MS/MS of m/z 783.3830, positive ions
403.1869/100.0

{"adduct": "[2M+Na]+", "neutral_mass": "380.1961", "formula": "C20H24N6O2", "instrument": "Bruker timsTOF Pro 2", "collision_energy": "stepped 20/40/60 eV", "ccs": "276.3"}
